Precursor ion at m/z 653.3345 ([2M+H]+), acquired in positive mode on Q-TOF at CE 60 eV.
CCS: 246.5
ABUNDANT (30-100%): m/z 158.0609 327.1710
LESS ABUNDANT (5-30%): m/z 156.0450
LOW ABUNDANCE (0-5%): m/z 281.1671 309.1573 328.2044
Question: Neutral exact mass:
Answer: 326.1630
Question: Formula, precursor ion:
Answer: C38H45N4O6+
Question: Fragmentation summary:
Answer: 327.1710 C19H23N2O3+; 158.0609 C10H8NO+; 156.0450 C10H6NO+
Question: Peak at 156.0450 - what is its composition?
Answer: C10H6NO+
Question: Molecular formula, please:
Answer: C19H22N2O3
Question: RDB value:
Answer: 10
Question: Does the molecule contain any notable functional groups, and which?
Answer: amide; alcohol; benzene ring; pyridine; piperidine
Question: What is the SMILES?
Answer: O=C(c1cccc2ncccc12)N1CCC(O)C2(CCOCC2)C1
